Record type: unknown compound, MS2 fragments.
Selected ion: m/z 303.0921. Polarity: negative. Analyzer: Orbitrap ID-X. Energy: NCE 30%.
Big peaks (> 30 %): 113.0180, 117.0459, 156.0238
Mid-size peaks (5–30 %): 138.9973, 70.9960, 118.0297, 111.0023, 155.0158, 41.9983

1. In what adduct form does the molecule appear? [M-H]-
2. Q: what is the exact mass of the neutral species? 304.0994
3. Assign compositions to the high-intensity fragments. 156.0238 C5H6N3OS-; 155.0158 C5H5N3OS-; 138.9973 C5H3N2OS-; 118.0297 C7H4NO-; 117.0459 C7H5N2-; 113.0180 C4H5N2S-; 111.0023 C4H3N2S-; 41.9983 CNO-
4. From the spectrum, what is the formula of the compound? C14H16N4O2S
5. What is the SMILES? CCOc1ccccc1C=NNC(=O)c1sc(N)nc1C
